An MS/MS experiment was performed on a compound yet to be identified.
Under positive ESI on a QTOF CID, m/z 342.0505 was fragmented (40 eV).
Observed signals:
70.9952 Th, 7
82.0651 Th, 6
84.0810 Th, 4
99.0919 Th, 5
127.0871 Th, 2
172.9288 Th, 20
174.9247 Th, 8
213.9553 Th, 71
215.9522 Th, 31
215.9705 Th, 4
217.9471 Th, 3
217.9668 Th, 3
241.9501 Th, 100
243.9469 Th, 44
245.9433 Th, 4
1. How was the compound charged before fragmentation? [M+H]+
2. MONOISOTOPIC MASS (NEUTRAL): 341.0423
3. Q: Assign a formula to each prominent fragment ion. 241.9501 C9H5ClNOS2+; 215.9705 C8H7ClNS2+; 213.9553 C8H5ClNS2+; 99.0919 C5H11N2+; 84.0810 C5H10N+; 82.0651 C5H8N+
4. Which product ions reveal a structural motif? 84.0810 = tetrahydropyridinium (piperidine type)
5. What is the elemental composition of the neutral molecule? C14H16ClN3OS2
6. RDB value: 8
7. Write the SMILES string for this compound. Cc1nc(-c2ccc(Cl)s2)sc1C(=O)N1CCCC(N)C1
